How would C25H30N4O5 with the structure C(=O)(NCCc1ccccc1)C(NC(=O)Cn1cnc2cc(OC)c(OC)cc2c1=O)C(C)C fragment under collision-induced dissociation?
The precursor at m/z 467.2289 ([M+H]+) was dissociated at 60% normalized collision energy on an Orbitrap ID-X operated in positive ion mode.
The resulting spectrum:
{219.0766, 999},{189.0661, 850},{207.0766, 135},{105.0699, 104},{190.0500, 86},{247.0714, 85},{237.0874, 38},{192.0656, 26},{318.1451, 26}
